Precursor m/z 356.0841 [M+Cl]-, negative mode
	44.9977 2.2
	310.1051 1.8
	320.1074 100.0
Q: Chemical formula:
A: C15H19N3O3S
Q: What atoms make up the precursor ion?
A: C15H19ClN3O3S-
Q: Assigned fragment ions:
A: 320.1074 C15H18N3O3S-
Q: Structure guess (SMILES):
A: Cc1noc2ncc(S(=O)(=O)NCCC3=CCCCC3)cc12
Q: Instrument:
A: Orbitrap ID-X
Q: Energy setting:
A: NCE 20
